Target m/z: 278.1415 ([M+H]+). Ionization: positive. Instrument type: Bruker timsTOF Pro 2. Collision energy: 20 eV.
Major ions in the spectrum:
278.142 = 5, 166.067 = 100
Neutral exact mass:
277.1339
Formulas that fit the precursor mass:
C13H16FN5O (+1.2 ppm), C12H23NO4S (-2.0 ppm), C12H20FNO5 (+6.0 ppm), C14H25Cl2N (-7.9 ppm); 14 CHNOPSFCl formulas within 10 ppm
Molecular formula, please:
C13H16FN5O
Assign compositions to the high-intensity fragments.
166.067 C9H9FNO+
Determine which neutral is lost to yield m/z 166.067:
C4H8N4
Suggested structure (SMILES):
O=C(NCc1nncn1C)c1ccc(N(C)C)c(F)c1
What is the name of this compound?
4-(dimethylamino)-3-fluoro-N-[(4-methyl-4H-1,2,4-triazol-3-yl)methyl]benzamide
